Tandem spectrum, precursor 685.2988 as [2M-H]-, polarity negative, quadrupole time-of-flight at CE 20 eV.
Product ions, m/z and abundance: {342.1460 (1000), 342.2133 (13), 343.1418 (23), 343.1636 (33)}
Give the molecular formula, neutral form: C18H21N3O4. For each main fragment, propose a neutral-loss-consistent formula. 342.1460 C18H20N3O4-. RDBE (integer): 10.
